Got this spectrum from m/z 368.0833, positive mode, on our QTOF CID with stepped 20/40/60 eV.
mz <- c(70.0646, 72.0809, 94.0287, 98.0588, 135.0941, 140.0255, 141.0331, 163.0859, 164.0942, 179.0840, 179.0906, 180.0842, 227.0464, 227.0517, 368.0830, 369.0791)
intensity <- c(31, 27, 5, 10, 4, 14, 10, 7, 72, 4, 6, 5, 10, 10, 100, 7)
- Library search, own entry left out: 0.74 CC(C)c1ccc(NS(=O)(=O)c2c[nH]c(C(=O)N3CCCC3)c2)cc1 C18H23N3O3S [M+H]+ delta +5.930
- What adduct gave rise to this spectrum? [M+H]+
- Uncharged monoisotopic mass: 367.0757
- Molecular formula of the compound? C16H18ClN3O3S
- Write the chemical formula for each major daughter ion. 163.0859 C9H11N2O+, 140.0255 C7H7ClN+, 98.0588 C5H8NO+, 72.0809 C4H10N+, 70.0646 C4H8N+
- Motif-indicating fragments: 70.0646 = pyrrolinium (proline/pyrrolidine immonium)
- Elucidated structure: O=S(=O)(Nc1ccc(C)c(Cl)c1)c1c[nH]c(C(=O)N2CCCC2)c1
